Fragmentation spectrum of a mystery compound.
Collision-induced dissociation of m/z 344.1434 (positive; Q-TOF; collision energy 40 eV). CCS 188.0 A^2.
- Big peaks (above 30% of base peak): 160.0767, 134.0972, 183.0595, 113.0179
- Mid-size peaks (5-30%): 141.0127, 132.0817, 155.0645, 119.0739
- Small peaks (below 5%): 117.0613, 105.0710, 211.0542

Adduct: [M+H]+
Formula: C18H21N3O2S
Smiles: CC(C)C(=O)Nc1nc(CC(=O)N2CCc3cccc(C)c32)cs1
